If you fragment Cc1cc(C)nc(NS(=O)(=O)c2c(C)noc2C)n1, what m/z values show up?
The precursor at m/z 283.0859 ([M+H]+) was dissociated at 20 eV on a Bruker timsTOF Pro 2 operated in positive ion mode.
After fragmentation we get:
- Large, 30-100%: 186.0334	283.0855
- Medium, 5-30%: 98.0600	188.0290
- Small, 0-5%: 117.9961	122.0719	160.0053	170.0383
CCS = 159.3
